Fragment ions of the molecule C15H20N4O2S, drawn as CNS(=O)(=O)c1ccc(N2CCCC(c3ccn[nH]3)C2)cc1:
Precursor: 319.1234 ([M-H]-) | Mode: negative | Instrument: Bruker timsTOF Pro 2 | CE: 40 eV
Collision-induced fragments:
peak(197.039, 100) = C8H9N2O2S- | peak(121.076, 90) = C7H9N2- | peak(185.039, 74) = C7H9N2O2S- | peak(319.124, 59) = C15H19N4O2S- | peak(133.076, 37) = C8H9N2- | peak(225.126, 35) = C14H15N3- | peak(80.038, 23) = C4H4N2- | peak(92.051, 12) = C6H6N-
CCS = 168.8
